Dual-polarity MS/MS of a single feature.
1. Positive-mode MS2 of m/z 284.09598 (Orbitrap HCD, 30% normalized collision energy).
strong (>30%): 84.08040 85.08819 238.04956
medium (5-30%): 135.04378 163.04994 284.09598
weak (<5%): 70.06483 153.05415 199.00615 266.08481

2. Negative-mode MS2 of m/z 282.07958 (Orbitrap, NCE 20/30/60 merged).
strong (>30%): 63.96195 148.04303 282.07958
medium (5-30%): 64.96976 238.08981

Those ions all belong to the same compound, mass 283.0887 from 284.09598 as [M+H]+; 283.0869 from 282.07958 as [M-H]-.
Question: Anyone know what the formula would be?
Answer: C13H17NO4S
Question: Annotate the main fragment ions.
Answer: from the [M+H]+ precursor, 135.04378 C8H7O2+; 85.08819 C5H11N+; 84.08040 C5H10N+
Question: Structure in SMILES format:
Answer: Cc1ccc(C(=O)O)cc1S(=O)(=O)N1CCCCC1
